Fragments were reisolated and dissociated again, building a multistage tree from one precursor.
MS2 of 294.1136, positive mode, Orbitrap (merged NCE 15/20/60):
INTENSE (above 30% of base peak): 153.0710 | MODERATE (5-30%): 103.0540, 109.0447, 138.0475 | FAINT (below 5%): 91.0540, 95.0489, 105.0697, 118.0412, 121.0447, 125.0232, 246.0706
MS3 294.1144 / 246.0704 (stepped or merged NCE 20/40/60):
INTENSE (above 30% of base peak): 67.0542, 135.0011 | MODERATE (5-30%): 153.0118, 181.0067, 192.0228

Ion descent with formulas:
C15H17FNO4+, minus CH6NO gives C14H11FO3+
1. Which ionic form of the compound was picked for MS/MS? [M+H]+
2. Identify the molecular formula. C15H16FNO4
3. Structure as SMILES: COc1ccc(C(C)NCc2ccc(C(=O)O)o2)cc1F
